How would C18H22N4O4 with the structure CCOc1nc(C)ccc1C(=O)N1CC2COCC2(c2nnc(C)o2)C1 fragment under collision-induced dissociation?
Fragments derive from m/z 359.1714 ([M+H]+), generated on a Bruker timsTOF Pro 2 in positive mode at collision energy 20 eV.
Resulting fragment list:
strong (>30%): 164.071 [C9H10NO2+] 359.172 [C18H23N4O4+]
medium (5-30%): 136.040 [C7H6NO2+] 331.141 [C16H19N4O4+]
weak (<5%): 196.109 [C9H14N3O2+] 224.140
Ion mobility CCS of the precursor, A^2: 185.8
